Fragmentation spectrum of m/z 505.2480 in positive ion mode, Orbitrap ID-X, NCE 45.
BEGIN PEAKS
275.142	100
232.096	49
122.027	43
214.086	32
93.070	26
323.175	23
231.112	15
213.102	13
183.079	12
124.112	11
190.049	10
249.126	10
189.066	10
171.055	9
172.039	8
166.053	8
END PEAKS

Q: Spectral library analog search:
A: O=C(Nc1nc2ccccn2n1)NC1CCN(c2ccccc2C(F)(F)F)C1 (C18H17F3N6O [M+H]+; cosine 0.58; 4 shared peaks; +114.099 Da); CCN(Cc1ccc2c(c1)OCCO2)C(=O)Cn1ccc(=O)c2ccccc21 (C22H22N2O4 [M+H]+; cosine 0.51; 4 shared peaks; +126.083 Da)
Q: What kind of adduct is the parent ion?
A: [M+H]+
Q: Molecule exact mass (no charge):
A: 504.2406
Q: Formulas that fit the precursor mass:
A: C25H36N4O5S (+0.2 ppm), C31H34F2N2S (-0.7 ppm), C19H37N8O4PS (+2.2 ppm), C22H42F2O6S2 (+3.2 ppm); 125 CHNOPSFCl formulas within 5 ppm
Q: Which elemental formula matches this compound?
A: C25H36N4O5S
Q: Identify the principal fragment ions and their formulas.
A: 275.142 C12H23N2O3S+; 214.086 C13H12NO2+; 122.027 C3H8NO2S+
Q: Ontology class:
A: Organoheterocyclic compounds > Quinolines and derivatives
Q: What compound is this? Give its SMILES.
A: CC(C)n1c(=O)c(C(=O)NC2CC3CCC(C2)N3CC(O)CN(C)S(C)(=O)=O)cc2ccccc21
Q: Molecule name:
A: Velusetrag
